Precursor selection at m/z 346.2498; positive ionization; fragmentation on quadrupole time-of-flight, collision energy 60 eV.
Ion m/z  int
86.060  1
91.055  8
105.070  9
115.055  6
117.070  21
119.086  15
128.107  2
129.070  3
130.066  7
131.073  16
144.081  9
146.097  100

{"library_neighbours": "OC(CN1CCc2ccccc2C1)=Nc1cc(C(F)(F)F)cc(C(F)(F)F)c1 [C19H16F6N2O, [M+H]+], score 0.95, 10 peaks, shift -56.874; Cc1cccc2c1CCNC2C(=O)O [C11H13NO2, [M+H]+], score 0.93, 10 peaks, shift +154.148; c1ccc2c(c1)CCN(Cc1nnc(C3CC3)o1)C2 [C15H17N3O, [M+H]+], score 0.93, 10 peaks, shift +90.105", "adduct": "[M+H]+", "formula": "C20H31N3O2", "diagnostic_ions": "91.055 = benzyl/tropylium", "groups": "amide; tertiary amine; benzene ring; morpholine", "smiles": "CC1CN(CCCNC(=O)CN2CCc3ccccc3C2)CC(C)O1"}
